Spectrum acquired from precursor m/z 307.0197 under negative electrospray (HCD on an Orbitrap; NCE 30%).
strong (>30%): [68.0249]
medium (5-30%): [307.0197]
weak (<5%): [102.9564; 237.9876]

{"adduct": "[M-H]-", "formula": "C12H13BrN4O", "fragments": "237.9876 C10H9BrNO-, 68.0249 C2H2N3-", "smiles": "CC(CC(=O)Nc1ccc(Br)cc1)n1cncn1"}
